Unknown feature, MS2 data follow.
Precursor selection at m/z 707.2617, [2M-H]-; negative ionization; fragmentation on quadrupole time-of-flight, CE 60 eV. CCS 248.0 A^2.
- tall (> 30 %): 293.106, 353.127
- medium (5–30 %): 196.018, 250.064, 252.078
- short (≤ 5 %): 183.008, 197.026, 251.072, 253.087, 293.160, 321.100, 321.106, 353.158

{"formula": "C17H23ClN2O4", "smiles": "c1cc(Cl)cc(OC)c1C(=O)N1CCCC(N(C)CC(=O)O)CC1", "name": "2-{[1-(4-chloro-2-methoxybenzoyl)azepan-4-yl](methyl)amino}acetic acid"}
